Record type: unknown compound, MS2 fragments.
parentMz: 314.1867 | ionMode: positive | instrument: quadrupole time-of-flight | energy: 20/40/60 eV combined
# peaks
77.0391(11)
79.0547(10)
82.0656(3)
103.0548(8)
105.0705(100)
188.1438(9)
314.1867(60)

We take [M+H]+, so the intact neutral weighs 314.1867 - 1.0073 = 313.1794 Da.
At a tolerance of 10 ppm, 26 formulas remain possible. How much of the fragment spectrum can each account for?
C18H23N3O2 +1.3 ppm, 100%
C13H24ClN7 +4.0 ppm, 100%
C14H19N9 +9.8 ppm, 100%
Tie-break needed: C18H23N3O2 = C14H19N9 on fragment coverage. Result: C18H23N3O2 (+1.3 ppm, RDBE 9).
Peak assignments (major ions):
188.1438 C13H18N+, loss of C5H6N2O2
105.0705 C8H9+, loss of C10H15N3O2
103.0548 C8H7+, loss of C10H17N3O2
79.0547 C6H7+, loss of C12H17N3O2
77.0391 C6H5+, loss of C12H19N3O2; phenyl
Product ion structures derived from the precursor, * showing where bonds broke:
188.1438 *C1CCN(Cc2ccccc2C)CC1
105.0705 *Cc1ccccc1C
103.0548 *Cc1ccccc1C
79.0547 *c1ccccc1*
Our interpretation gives 5-methyl-N-{1-[(2-methylphenyl)methyl]piperidin-4-yl}-1,3-oxazole-4-carboxamide (C18H23N3O2): Cc1ccccc1CN1CCC(NC(=O)c2ncoc2C)CC1
